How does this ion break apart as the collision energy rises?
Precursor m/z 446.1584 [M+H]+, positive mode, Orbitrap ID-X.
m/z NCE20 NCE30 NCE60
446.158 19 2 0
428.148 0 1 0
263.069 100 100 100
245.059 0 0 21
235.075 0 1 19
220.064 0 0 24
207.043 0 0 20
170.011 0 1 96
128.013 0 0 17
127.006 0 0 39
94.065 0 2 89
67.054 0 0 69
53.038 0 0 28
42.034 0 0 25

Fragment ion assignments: 263.069 C12H12ClN4O+; 245.059 C12H10ClN4+; 235.075 C11H12ClN4+; 220.064 C11H11ClN3+; 207.043 C9H8ClN4+; 94.065 C6H8N+; 67.054 C5H7+; 53.038 C4H5+. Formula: C21H24ClN5O4. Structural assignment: COc1cc(NC(=O)C2CCCN(c3nnc4ccc(Cl)cn34)C2)cc(OC)c1OC. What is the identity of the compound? 1-{6-CHLORO-[1,2,4]TRIAZOLO[4,3-A]PYRIDIN-3-YL}-N-(3,4,5-TRIMETHOXYPHENYL)PIPERIDINE-3-CARBOXAMIDE.
